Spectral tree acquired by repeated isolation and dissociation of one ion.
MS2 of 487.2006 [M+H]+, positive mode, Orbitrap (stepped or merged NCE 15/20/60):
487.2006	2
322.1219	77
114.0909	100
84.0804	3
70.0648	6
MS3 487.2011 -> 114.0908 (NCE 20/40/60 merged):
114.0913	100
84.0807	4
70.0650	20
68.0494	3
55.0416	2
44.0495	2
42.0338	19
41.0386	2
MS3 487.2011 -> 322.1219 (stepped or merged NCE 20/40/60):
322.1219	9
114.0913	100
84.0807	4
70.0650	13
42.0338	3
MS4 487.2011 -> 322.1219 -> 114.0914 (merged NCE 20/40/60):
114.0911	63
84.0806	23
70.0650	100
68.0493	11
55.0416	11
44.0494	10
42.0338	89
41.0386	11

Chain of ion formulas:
C24H31N4O5S+ -(C18H19N3O4S)-> C6H12NO+
C24H31N4O5S+ -(C9H11NO2)-> C15H20N3O3S+ -(C9H8N2O2S)-> C6H12NO+
Q: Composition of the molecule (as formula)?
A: C24H30N4O5S
Q: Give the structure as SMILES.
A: O1CCN(CCn2c3c(c(SCC(=O)Nc4ccccc4C(=O)OCC)nc2=O)CCC3)CC1
